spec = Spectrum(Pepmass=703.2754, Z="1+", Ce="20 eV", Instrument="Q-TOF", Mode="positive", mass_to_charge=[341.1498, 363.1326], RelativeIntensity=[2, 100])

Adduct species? [2M+Na]+. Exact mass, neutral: 340.1423. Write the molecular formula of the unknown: C19H20N2O4. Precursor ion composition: C38H40N4NaO8+. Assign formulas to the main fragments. 363.1326 C19H20N2NaO4+.
